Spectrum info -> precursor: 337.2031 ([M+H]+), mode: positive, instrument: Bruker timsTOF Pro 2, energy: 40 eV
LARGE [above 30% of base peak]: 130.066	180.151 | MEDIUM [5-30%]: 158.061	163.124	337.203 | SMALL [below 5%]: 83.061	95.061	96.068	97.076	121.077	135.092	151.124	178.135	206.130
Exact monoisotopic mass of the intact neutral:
336.1950
Anyone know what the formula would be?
C20H24N4O
How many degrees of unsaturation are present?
11
Functional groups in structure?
amide, benzene ring, indole, piperidine, imidazole
Structure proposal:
Cn1ccnc1CC1CCCN(C(=O)Cc2c[nH]c3ccccc23)C1
